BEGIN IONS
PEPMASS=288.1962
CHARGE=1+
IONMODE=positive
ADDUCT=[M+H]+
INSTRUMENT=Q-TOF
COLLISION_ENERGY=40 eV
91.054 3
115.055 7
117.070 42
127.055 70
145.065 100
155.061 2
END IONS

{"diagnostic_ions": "91.054 = benzyl/tropylium", "formula": "C18H25NO2", "groups": "amide, benzene ring", "name": "N-[(oxolan-3-yl)methyl]-2-[4-(propan-2-yl)phenyl]cyclopropane-1-carboxamide", "smiles": "CC(C)c1ccc(C2CC2C(=O)NCC2CCOC2)cc1"}
